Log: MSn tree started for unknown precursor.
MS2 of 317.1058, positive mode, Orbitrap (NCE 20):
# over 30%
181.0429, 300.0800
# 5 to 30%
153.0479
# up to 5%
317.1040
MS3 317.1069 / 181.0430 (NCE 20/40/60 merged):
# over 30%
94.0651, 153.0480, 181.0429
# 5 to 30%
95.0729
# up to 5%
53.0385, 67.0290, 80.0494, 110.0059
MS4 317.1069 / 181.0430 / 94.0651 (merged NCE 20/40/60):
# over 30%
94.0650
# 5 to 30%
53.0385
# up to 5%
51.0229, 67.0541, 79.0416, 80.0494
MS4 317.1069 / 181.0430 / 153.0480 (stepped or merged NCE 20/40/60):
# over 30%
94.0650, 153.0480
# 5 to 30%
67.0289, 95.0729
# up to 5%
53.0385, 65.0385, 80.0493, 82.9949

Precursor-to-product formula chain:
C15H17N4O2S+, minus C7H8N2O gives C8H9N2OS+, minus C2HNOS gives C6H8N+
C15H17N4O2S+, minus C7H8N2O gives C8H9N2OS+, minus CO gives C7H9N2S+
Adduct	[M+H]+
Formula	C15H16N4O2S
Smiles	Cc1cc(C)nc(SCC(=O)Nc2oc(C)c(C)c2C#N)n1
Name	N-(3-cyano-4,5-dimethyl-2-furyl)-2-[(4,6-dimethyl-2-pyrimidinyl)sulfanyl]acetamide
